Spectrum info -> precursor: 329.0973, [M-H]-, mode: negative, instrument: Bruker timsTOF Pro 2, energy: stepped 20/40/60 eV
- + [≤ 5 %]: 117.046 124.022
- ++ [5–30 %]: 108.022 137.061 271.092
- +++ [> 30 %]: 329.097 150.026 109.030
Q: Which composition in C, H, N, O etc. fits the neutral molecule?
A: C17H18N2O3S
Q: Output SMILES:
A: CCOc1ccccc1OCC(=O)Nc1sc(C)c(C)c1C#N
